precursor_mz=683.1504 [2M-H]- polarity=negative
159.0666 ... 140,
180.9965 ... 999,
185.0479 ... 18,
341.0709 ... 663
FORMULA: C16H14N4O3S
FRAGMENTS: 180.9965 C8H5O3S-
SMILES: CS(=O)(=O)c1ccccc1C(=O)Nc1cccc(-c2nnc[nH]2)c1
INSTRUMENT: Bruker timsTOF Pro 2
COLLISION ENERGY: 20/40/60 eV combined
CCS: 250.2
